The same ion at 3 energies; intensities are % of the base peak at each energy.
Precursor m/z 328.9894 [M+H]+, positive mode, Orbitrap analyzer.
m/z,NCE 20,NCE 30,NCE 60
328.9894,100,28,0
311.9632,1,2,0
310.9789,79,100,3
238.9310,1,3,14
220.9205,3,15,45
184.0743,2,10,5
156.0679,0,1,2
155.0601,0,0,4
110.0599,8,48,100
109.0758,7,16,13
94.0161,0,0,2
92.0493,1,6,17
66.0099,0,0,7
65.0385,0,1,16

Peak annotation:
310.9789 C10H8IN4+; 220.9205 C4H2IN2O+; 184.0743 C10H8N4+; 109.0758 C6H9N2+; 92.0493 C6H6N+
Formula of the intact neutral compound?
C10H9IN4O
What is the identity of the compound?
4-iodo-N-(2-pyridinylmethyl)-1H-pyrazole-3-carboxamide
Structure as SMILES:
O=C(NCc1ccccn1)c1[nH]ncc1I
